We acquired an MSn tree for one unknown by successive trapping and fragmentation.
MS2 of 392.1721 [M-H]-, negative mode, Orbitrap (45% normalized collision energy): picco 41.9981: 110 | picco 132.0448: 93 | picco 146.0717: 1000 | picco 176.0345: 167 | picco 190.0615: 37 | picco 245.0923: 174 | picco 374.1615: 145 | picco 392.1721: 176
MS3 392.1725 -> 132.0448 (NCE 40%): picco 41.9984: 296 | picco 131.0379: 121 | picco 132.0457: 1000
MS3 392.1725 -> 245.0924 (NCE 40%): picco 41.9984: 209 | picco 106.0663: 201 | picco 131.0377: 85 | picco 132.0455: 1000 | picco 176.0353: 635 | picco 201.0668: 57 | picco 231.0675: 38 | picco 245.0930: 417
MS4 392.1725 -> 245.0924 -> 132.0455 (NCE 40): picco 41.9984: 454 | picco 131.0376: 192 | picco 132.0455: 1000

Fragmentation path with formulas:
C21H22N5O3- -(C13H16N4O2)-> C8H6NO-
C21H22N5O3- -(C8H9N3)-> C13H13N2O3- -(C5H7NO2)-> C8H6NO-
1. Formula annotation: C21H23N5O3
2. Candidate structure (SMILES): Cc1c(NC(=O)c2cnc3c(c2)c(C)nn3C)cccc1C(=O)N1CCOCC1
